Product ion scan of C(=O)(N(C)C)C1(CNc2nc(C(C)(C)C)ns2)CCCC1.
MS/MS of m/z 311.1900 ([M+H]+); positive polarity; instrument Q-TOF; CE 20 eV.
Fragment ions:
266.133 | 100 <C13H20N3OS+> / 311.191 | 48 <C15H27N4OS+> /
170.075 | 16 <C7H12N3S+> / 238.138 | 11 <C12H20N3S+>
Collision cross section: 176.3
